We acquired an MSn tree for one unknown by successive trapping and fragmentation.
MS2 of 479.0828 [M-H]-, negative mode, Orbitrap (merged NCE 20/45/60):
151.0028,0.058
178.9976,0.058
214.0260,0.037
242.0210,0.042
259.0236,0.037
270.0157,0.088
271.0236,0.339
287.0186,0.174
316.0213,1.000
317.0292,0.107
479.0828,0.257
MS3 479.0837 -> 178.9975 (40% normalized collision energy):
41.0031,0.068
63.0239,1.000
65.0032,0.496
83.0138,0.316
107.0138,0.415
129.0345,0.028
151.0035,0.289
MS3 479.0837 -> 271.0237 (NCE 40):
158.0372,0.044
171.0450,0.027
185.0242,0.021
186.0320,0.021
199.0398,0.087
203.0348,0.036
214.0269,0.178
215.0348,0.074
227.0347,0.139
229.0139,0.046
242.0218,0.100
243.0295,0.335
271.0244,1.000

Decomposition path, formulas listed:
C21H19O13- -(C7H12O7)-> C14H7O6-
{"formula": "C21H20O13", "np_class": "Shikimates and Phenylpropanoids > Flavonoids", "name": "myricetin-3-O-hexoside", "smiles": "Oc1cc(-c2oc3cc(O)cc(O)c3c(=O)c2OC2OC(CO)C(O)C(O)C2O)cc(O)c1O", "reported_from": "Betula pubescens, Betula pendula, Vitis vinifera, Trifolium repens and 57 more"}
